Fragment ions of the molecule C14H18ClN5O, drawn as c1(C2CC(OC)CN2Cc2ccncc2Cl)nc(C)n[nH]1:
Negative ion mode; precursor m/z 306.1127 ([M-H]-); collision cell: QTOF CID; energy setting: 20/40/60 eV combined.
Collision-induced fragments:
{"productMz": [95.0494,132.0562,134.0716,147.0670,238.1099,270.1364,274.0871,306.1140],
 "intensity": [29,21,14,6,10,7,17,100]}
Ion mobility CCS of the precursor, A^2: 173.0
